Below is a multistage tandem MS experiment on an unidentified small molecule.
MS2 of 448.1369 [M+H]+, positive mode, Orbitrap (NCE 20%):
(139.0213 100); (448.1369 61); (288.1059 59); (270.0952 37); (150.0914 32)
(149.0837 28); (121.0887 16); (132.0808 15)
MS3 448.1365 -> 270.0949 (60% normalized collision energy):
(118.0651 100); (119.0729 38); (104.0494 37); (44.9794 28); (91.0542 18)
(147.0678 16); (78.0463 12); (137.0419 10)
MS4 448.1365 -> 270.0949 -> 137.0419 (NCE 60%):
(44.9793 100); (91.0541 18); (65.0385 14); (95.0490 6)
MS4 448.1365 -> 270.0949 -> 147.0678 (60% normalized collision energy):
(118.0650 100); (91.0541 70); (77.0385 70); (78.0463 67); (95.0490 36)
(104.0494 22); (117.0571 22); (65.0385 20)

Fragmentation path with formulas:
C21H26N3O4S2+ -(C5H10N2O3S)-> C16H16NOS+
Top-ranked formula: C21H25N3O4S2
Can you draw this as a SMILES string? Cc1ccc(S(=O)(=O)N(C)c2c(C)ccc(S(=O)(=O)n3nc(C)cc3C)c2C)cc1
